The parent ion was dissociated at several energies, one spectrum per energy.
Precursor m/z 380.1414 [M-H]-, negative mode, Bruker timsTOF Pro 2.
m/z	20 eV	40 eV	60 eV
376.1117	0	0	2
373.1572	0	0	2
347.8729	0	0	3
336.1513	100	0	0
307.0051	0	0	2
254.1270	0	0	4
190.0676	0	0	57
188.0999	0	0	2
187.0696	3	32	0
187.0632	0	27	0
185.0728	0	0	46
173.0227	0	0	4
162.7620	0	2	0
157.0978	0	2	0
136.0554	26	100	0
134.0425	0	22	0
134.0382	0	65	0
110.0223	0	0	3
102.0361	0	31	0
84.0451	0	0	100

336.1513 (C20H19FN3O-) dominates at low energy and 84.0451 (C4H6NO-) at high energy.
1. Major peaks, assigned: 336.1513 C20H19FN3O-; 190.0676 C11H9FNO-; 187.0632 C11H9NO2-; 136.0554 C8H7FN-; 134.0425 C8H5FN-; 84.0451 C4H6NO-
2. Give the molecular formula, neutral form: C21H20FN3O3
3. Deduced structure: c1cccc(-c2noc(C3CCN(C(C(=O)O)c4ccc(F)cc4)CC3)n2)c1
